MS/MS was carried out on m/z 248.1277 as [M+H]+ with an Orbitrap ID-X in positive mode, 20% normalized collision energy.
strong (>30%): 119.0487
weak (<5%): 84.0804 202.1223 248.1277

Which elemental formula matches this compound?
C14H17NO3
Rings/DBs:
7
Propose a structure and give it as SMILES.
c1(C)ccccc1C(=O)N1CCCCC1C(=O)O
Compound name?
1-(2-METHYLBENZOYL)PIPERIDINE-2-CARBOXYLIC ACID
